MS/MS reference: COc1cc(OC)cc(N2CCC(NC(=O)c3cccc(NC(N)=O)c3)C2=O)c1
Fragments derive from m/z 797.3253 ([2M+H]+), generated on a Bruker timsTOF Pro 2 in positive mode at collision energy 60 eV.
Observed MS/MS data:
• 120.0448 -> 2 <C7H6NO+>
• 146.0241 -> 12 <C8H4NO2+>
• 163.0504 -> 100 <C8H7N2O2+>
• 192.1023 -> 3 <C11H14NO2+>
• 220.0973 -> 38 <C12H14NO3+>
• 381.1562 -> 5 <C20H21N4O4+>
• 399.1662 -> 7 <C20H23N4O5+>
